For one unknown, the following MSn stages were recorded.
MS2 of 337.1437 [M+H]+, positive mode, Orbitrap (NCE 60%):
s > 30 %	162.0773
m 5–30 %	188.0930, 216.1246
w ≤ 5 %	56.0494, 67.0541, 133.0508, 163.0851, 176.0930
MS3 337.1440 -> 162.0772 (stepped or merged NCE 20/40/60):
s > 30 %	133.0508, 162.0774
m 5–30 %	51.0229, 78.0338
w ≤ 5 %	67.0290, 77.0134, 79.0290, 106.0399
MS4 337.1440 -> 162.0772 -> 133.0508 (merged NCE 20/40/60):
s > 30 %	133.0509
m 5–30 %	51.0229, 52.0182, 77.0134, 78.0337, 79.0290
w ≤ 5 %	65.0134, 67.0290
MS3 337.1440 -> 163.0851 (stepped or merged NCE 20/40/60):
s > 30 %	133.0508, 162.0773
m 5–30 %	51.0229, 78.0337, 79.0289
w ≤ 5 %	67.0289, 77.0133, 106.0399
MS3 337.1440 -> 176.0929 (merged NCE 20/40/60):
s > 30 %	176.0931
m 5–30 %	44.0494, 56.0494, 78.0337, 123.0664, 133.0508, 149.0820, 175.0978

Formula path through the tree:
C14H21N6O2S+ -(C7H13NO2S)-> C7H8N5+ -(CH3N)-> C6H5N4+
C14H21N6O2S+ -(C7H12NO2S)-> C7H9N5+
C14H21N6O2S+ -(C6H11NO2S)-> C8H10N5+
Question: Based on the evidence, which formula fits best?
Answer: C14H20N6O2S
Question: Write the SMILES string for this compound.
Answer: S(=O)(=O)(NC1CCN(c2ncnc3c2cnn3C)CC1)C1CC1
